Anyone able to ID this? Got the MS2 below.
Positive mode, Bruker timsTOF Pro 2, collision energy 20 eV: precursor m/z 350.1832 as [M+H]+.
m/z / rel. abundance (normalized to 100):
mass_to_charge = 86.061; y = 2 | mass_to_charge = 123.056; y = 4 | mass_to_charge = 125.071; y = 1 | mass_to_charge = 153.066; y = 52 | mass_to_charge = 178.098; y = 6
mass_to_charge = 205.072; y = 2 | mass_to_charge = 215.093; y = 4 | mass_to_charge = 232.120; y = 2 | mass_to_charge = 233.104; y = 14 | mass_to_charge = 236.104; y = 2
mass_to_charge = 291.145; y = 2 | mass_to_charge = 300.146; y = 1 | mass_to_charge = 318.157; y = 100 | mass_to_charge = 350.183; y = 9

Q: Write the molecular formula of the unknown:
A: C16H23N5O4
Q: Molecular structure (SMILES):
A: CCn1cc(OC2COCC2NC(=O)c2cn(C)nc2COC)cn1
